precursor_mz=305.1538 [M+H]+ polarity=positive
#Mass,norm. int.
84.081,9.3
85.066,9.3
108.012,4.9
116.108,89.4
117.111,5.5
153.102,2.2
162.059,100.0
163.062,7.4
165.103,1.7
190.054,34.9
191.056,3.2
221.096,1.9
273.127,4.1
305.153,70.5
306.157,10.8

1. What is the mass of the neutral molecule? 304.1457
2. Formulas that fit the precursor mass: C14H20N6S (-1.6 ppm), C13H24N2O4S (+2.8 ppm), C9H23F2N4O3P (-3.5 ppm), C10H23ClF2N4O2 (-4.1 ppm); 29 CHNOPSFCl formulas within 10 ppm
3. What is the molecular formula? C13H24N2O4S
4. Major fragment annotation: 273.127 C12H21N2O3S+, 190.054 C7H12NO3S+, 162.059 C6H12NO2S+, 116.108 C6H14NO+, 108.012 C2H6NO2S+, 85.066 C5H9O+, 84.081 C5H10N+
5. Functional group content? amide; methoxy; sulfonamide; piperidine
6. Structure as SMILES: COC1CC(N(C)C(=O)C2CCN(S(C)(=O)=O)CC2)C1
7. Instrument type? Bruker timsTOF Pro 2
8. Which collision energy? 20 eV
9. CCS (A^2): 169.1
